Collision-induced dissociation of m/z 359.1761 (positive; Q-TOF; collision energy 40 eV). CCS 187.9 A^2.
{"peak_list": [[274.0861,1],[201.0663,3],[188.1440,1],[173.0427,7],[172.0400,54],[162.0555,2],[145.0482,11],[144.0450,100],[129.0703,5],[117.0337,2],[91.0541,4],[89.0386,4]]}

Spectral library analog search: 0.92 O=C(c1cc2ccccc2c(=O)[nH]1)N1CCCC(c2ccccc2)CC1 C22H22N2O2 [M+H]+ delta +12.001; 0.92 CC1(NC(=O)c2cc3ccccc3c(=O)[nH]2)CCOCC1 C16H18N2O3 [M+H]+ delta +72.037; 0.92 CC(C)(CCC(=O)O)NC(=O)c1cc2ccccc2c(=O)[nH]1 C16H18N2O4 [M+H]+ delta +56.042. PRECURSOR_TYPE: [M+H]+. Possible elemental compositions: C23H22N2O2 (+1.9 ppm), C13H29ClFN4O2P (-3.5 ppm), C13H26N8S2 (-9.4 ppm); 66 CHNOPSFCl formulas within 10 ppm. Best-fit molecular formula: C23H22N2O2. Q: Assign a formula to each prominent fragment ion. 172.0400 C10H6NO2+; 144.0450 C9H6NO+; 129.0703 C10H9+. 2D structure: c1ccc2cc(C(=O)N3CC(c4ccccc4)C4CCCC43)[nH]c(=O)c2c1.
